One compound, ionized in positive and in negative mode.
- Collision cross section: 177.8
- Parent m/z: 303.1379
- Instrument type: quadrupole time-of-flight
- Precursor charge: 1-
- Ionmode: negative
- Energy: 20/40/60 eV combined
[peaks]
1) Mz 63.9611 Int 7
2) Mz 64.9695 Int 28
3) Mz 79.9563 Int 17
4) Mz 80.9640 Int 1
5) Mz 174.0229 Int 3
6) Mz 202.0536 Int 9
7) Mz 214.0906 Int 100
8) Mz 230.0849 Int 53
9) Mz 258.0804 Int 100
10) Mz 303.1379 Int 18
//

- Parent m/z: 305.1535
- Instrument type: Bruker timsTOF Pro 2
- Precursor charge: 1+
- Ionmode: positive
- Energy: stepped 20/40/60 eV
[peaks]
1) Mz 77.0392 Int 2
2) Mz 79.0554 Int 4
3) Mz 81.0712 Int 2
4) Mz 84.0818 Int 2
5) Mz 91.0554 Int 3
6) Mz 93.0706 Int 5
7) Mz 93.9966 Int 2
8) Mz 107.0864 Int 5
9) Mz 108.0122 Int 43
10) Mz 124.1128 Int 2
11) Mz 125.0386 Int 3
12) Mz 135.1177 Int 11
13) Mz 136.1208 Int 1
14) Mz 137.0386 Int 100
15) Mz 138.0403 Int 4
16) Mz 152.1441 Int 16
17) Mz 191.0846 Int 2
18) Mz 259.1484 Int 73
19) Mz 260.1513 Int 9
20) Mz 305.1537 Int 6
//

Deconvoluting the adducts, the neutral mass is 304.1452 from 303.1379 as [M-H]-; 304.1462 from 305.1535 as [M+H]+.
Q: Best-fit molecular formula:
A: C13H24N2O4S
Q: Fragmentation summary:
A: from the [M+H]+ precursor, 259.1484 C12H23N2O2S+, 152.1441 C10H18N+, 135.1177 C10H15+, 108.0122 C2H6NO2S+, 93.0706 C7H9+
Q: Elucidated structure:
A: C(=O)(O)C(NS(=O)(=O)N(C)C)C(C1CCC1)C1CCC1
